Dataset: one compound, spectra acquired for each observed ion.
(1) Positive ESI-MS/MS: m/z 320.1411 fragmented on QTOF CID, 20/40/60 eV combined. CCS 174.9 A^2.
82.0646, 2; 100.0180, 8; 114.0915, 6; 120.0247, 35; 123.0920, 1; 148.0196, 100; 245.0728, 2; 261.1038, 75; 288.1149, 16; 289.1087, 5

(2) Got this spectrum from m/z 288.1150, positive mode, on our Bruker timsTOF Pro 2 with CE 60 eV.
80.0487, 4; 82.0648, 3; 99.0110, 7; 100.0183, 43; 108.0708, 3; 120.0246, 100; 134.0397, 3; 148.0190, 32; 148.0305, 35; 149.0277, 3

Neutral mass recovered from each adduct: 319.1338 from 320.1411 as [M+H]+, 319.1339 from 288.1150 as [M+H-CH3OH]+.
1. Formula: C16H18FN3O3
2. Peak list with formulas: from the [M+H]+ precursor, 288.1149 C15H15FN3O2+; 261.1038 C14H14FN2O2+; 148.0196 C8H3FNO+; 120.0247 C7H3FN+; 100.0180 C7H2N+
3. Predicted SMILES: CNC(=O)C1(COC)CCCN1C(=O)c1ccc(F)c(C#N)c1
